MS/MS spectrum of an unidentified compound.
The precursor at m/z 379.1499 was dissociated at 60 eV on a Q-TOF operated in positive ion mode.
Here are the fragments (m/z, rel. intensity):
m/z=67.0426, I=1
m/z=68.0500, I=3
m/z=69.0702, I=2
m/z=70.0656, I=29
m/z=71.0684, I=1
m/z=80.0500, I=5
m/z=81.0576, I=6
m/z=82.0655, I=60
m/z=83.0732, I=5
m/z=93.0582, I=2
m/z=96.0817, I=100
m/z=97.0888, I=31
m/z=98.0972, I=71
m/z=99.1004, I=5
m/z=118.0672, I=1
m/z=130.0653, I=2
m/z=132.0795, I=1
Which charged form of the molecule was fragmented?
[M+H]+
Neutral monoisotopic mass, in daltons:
378.1413
Peak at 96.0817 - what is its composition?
C6H10N+
Suggest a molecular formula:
C19H23FN2O3S
Which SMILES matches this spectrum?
COc1ccc(S(=O)(=O)N(c2ccccc2)C2CCN(C)CC2)cc1F
Proper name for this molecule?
3-fluoro-4-methoxy-N-(1-methylpiperidin-4-yl)-N-phenylbenzene-1-sulfonamide
